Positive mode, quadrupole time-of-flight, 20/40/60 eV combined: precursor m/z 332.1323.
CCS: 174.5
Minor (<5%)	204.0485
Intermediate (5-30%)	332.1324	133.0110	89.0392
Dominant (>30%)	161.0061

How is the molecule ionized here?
[M+H]+
Molecular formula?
C18H21NO3S
Identify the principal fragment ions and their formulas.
161.0061 C9H5OS+; 133.0110 C8H5S+
What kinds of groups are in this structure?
amide; benzene ring; thiophene
In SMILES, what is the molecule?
O=C(c1cc2ccccc2s1)N1CCOCC2(CCOCC2)C1
